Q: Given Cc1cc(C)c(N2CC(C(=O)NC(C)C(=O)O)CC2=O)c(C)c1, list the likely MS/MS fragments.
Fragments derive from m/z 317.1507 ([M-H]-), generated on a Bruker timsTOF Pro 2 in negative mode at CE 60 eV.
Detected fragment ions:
# mass,Intensity (%),ion
70.029,3,C3H4NO-
82.029,3,C4H4NO-
88.039,100,C3H6NO2-
94.028,8,C5H4NO-
98.024,19,C4H4NO2-
98.060,89,C5H8NO-
109.016,24,C5H3NO2-
110.024,15,C5H4NO2-
112.075,3,C6H10NO-
123.033,10,C6H5NO2-
126.056,25,C6H8NO2-
134.097,17,C9H12N-
138.057,7,C7H8NO2-
144.081,20,C10H10N-
157.087,11,
158.098,3,C11H12N-
160.076,8,C10H10NO-
170.097,23,C12H12N-
173.080,4,
Collision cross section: 190.3
